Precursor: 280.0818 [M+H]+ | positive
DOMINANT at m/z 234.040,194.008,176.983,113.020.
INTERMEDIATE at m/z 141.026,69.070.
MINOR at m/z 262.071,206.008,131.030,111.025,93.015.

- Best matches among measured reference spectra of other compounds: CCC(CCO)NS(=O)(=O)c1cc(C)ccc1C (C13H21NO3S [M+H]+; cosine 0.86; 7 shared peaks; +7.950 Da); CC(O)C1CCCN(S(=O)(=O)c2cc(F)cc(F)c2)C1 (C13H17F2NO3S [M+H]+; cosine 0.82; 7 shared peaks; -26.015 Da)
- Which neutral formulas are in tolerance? C13H13NO6 (+0.8 ppm), C9H10ClN9 (-0.9 ppm), C11H15F2NO3S (+1.6 ppm); 28 CHNOPSFCl formulas within 10 ppm
- Formula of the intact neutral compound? C11H15F2NO3S
- Any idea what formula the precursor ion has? C11H16F2NO3S+
- Peak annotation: 262.071 C11H14F2NO2S+; 234.040 C9H10F2NO2S+; 206.008 C7H6F2NO2S+; 194.008 C6H6F2NO2S+; 176.983 C6H3F2O2S+; 113.020 C6H3F2+; 69.070 C5H9+
- What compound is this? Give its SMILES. CCC(CCO)NS(=O)(=O)c1ccc(F)c(F)c1
- Instrument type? Bruker timsTOF Pro 2
- Collision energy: stepped 20/40/60 eV
- Collision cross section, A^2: 154.5
